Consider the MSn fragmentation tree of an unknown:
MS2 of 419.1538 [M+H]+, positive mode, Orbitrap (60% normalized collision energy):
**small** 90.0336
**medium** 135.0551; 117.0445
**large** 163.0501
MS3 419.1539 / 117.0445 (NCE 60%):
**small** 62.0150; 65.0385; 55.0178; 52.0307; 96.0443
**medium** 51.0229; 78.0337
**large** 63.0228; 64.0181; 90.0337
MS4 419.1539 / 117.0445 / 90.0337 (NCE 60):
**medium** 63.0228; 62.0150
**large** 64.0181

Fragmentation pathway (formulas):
C23H23N4O2S+, minus C16H18N2O2S gives C7H5N2+, minus CHN gives C6H4N+
Question: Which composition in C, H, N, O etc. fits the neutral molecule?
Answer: C23H22N4O2S
Question: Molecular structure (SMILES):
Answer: COc1ccccc1-c1csc(C2CCN(C(=O)c3cn4ccccc4n3)CC2)n1
